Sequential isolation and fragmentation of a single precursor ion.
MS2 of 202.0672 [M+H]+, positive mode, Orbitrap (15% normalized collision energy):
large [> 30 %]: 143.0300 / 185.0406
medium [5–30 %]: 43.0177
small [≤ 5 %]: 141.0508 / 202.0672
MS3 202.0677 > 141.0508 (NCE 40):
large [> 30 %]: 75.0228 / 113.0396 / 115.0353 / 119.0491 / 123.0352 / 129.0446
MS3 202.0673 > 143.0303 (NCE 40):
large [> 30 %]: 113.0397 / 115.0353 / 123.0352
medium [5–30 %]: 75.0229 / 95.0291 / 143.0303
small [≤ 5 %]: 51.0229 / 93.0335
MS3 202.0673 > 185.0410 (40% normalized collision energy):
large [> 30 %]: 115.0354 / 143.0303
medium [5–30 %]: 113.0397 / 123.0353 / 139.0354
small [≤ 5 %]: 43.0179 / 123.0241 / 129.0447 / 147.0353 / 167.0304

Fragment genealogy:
C9H10F2NO2+ -(CH3NO2)-> C8H7F2+
C9H10F2NO2+ -(C2H5NO)-> C7H5F2O+
C9H10F2NO2+ -(H3N)-> C9H7F2O2+
1. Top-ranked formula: C9H9F2NO2
2. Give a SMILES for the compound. NC(CC(=O)O)c1ccc(F)cc1F
